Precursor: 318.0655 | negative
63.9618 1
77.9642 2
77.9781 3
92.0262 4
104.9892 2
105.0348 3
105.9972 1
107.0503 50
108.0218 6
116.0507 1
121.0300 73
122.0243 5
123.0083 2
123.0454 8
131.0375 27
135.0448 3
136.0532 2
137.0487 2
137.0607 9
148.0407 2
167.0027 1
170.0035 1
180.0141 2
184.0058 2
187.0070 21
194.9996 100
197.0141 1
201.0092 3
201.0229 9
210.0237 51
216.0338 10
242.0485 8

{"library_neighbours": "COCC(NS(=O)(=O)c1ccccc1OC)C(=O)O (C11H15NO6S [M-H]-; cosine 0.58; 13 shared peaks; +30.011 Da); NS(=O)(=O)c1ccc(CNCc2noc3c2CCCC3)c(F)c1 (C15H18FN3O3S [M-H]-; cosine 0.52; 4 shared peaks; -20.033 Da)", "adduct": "[M-H]-", "formula": "C12H17NO7S", "name": "2-(2,4-dimethoxybenzenesulfonamido)-3-methoxypropanoic acid", "smiles": "COc1cc(OC)ccc1S(=O)(=O)NC(COC)C(=O)O", "instrument": "Bruker timsTOF Pro 2", "collision_energy": "40 eV", "ccs": "169.3"}
